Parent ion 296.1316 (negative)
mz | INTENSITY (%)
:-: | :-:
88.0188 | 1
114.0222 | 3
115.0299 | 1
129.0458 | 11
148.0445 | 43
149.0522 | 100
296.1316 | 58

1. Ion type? [M-H]-
2. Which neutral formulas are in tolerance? C12H21F2NO5 (+0.3 ppm), C16H16FN5 (-0.3 ppm), C10H24ClN5OS (-0.4 ppm), C12H25Cl2N3O (+4.7 ppm), C10H18F3N5O2 (-8.0 ppm); 23 CHNOPSFCl formulas within 10 ppm
3. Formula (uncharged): C16H16FN5
4. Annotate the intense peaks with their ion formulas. 149.0522 C8H6FN2-; 148.0445 C8H5FN2-; 129.0458 C8H5N2-
5. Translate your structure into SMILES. Cc1ncc2c(n1)CN(Cc1nc3c(F)cccc3[nH]1)CC2
6. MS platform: Bruker timsTOF Pro 2
7. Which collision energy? 20/40/60 eV combined
8. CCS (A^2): 172.6
